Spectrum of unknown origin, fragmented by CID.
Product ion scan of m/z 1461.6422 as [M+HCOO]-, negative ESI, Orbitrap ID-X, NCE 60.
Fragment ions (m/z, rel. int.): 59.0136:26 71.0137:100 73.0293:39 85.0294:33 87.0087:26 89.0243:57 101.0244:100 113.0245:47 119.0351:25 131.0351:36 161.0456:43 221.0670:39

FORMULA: C64H104O34
NAME: Deapi-platycoside E
SMILES: C1(O)C(O)C(COC2OC(CO)C(O)C(O)C2O)OC(OCC2OC(OC3C(O)CC4(C)C(CCC5(C)C4CC=C4C6CC(C)(C)CCC6(C(=O)OC6OCC(O)C(O)C6OC6OC(C)C(OC7OCC(O)C(O)C7O)C(O)C6O)C(O)CC45C)C3(CO)CO)C(O)C(O)C2O)C1O
